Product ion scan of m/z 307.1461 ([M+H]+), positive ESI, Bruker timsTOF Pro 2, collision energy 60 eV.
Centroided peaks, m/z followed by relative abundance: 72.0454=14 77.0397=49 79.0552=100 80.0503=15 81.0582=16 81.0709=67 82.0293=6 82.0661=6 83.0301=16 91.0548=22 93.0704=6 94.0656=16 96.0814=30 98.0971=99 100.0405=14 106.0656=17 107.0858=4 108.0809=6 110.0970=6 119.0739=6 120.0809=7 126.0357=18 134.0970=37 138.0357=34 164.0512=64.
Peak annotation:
164.0512 C9H7FNO+; 138.0357 C7H5FNO+; 126.0357 C6H5FNO+; 106.0656 C7H8N+; 98.0971 C6H12N+; 96.0814 C6H10N+; 94.0656 C6H8N+; 81.0582 C5H7N+
Peak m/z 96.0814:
C6H10N+
Which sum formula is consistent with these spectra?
C16H19FN2O3
Degree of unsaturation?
8
Which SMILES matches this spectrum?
CC(C)(C)c1cnc(CCC(=O)Nc2ccc(O)cc2F)o1
Identity:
3-(5-tert-butyl-1,3-oxazol-2-yl)-N-(2-fluoro-4-hydroxyphenyl)propanamide
